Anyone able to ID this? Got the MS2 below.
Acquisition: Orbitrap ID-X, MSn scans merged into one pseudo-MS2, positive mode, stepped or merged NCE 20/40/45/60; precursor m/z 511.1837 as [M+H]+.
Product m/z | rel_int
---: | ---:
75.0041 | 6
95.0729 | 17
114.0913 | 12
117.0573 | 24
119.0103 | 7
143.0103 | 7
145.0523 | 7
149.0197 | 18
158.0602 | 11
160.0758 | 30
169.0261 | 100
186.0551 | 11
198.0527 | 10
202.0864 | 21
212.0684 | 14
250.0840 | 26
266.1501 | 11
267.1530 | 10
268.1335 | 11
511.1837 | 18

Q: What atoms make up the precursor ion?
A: C28H26F3N2O4+
Q: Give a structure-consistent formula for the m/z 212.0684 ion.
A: C11H9F3N+
Q: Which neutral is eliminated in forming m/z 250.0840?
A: C14H15NO4
Q: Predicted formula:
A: C28H25F3N2O4
Q: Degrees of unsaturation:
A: 16
Q: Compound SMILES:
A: COc1ccc2nccc(C(=O)CCC3CCN(CC#Cc4cc(F)cc(F)c4F)CC3C(=O)O)c2c1
